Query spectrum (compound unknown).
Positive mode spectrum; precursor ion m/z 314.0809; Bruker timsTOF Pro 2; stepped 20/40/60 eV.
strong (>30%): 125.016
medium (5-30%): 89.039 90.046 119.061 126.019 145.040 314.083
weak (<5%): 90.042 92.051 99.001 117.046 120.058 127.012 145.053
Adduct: [M+H]+
Neutral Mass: 313.0730
Precursor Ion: C15H13ClN5O+
Fragments: 125.016 C7H6Cl+; 90.046 C7H6+; 89.039 C7H5+
Diagnostic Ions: 125.016 = chlorobenzyl
Formula: C15H12ClN5O
Rdbe: 12
Groups: amide, benzene ring, aryl chloride
Smiles: c1ccc(-n2cnnn2)cc1C(=O)NCc1ccc(Cl)cc1
